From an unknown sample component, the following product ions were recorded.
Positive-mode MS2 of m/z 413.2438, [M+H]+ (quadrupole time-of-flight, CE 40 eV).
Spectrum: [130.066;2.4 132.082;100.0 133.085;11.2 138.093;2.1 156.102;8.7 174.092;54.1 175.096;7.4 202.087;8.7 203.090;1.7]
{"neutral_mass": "412.2362", "formula": "C24H32N2O4", "rdbe": "10", "smiles": "CC(=O)N1Cc2ccccc2CC1C(=O)N1CC2CCCC2(C(=O)OC(C)(C)C)C1"}
